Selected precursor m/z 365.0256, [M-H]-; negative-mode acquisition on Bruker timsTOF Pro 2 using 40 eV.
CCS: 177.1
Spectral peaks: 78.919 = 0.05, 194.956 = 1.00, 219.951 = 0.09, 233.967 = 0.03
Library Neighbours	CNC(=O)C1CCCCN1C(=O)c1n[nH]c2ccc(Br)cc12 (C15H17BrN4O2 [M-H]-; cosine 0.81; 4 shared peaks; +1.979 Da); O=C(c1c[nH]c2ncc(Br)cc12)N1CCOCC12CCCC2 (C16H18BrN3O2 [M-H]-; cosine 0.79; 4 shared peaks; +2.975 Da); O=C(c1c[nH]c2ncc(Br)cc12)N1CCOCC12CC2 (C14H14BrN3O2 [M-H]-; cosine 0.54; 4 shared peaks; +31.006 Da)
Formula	C14H15BrN4O3
Fragments	219.951 C8H3BrN3-, 194.956 C7H4BrN2-, 78.919 Br-
Diagnostic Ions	78.919 = bromide
Smiles	NC(=O)C1CCC(CNC(=O)c2c[nH]c3ncc(Br)cc23)O1
